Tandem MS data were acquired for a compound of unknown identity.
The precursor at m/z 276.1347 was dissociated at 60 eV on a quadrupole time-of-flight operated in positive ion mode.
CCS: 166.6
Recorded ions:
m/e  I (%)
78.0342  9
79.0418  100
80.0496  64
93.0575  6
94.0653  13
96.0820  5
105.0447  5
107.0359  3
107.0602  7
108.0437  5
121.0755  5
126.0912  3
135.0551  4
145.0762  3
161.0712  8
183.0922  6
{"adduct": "[M+H]+", "formula": "C14H17N3O3", "smiles": "C1C2COCCC2(C(N)=O)CN1C(=O)c1ccncc1", "name": "(3aR,7aR)-2-(pyridine-4-carbonyl)-octahydropyrano[3,4-c]pyrrole-7a-carboxamide"}
